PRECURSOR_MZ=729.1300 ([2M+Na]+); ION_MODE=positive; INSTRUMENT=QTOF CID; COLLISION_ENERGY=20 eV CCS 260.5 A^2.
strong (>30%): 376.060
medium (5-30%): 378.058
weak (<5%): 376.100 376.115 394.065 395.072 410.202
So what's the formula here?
C16H17Cl2N3O2
What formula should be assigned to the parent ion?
C32H34Cl4N6NaO4+
